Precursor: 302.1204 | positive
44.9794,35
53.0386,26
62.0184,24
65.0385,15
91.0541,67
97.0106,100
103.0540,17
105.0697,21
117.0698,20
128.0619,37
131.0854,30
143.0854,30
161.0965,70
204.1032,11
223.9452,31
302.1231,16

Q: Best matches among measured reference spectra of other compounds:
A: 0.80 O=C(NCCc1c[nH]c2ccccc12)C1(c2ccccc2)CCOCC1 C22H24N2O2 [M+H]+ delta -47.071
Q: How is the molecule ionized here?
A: [M+H]+
Q: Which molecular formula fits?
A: C17H19NO2S
Q: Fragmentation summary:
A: 161.0965 C11H13O+; 143.0854 C11H11+; 131.0854 C10H11+; 128.0619 C10H8+; 105.0697 C8H9+; 97.0106 C5H5S+; 91.0541 C7H7+; 53.0386 C4H5+
Q: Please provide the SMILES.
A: O=C(NCc1ccsc1)C1(c2ccccc2)CCOCC1
Q: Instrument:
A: Orbitrap ID-X, MSn scans merged into one pseudo-MS2
Q: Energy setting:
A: NCE 20/30/40/60 merged
